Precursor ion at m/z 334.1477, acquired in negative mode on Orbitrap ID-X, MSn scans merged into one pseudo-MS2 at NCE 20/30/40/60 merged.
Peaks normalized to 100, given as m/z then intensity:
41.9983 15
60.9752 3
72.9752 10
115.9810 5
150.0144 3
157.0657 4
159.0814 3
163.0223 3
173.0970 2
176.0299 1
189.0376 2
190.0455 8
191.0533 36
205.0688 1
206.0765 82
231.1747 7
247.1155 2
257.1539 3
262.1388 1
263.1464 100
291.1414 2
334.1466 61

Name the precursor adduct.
[M-H]-
What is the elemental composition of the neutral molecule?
C18H25NO3S
Top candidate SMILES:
CC(C)(C)c1cc(CC2SC(=O)NC2=O)cc(C(C)(C)C)c1O
